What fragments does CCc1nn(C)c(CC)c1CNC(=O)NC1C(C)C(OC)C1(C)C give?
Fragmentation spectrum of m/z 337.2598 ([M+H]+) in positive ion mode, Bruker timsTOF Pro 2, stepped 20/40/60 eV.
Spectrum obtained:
below 5%: 137.107 135.092 121.076 109.076 83.060 | 5-30%: 194.130 123.092 136.100 111.092 | above 30% of base peak: 151.124 139.124 337.260
